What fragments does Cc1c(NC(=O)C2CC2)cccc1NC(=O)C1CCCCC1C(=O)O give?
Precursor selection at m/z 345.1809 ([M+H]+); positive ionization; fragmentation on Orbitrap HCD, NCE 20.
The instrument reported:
m/z          intensidade
123.092      2
155.070      3
191.118      100
299.176      10
327.171      54
